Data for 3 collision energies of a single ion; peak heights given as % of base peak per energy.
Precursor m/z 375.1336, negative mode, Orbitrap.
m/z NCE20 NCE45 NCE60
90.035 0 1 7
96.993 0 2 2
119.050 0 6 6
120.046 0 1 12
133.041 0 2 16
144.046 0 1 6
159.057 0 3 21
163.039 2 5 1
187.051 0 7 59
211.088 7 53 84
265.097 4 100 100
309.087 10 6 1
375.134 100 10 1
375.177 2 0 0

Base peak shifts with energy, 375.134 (C22H19N2O4-) first, then 265.097 (C16H13N2O2-) at the top of the ramp.
adduct	[M-H]-
formula	C22H20N2O4
smiles	O=C(Nc1cccc(NC(=O)C2C3CC4OC(=O)C2C4C3)c1)c1ccccc1
